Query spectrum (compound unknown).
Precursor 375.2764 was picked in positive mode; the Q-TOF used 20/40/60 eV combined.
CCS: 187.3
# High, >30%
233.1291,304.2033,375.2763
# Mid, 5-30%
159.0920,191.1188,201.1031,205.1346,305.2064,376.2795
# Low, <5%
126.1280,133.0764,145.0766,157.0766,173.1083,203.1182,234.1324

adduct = [M+H]+
neutral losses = C4H9N (pyrrolidine) to 304.2033
formula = C21H34N4O2
smiles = COCCn1nccc1C12CCC(C1)C2C(=O)NCC(C)(C)N1CCCC1
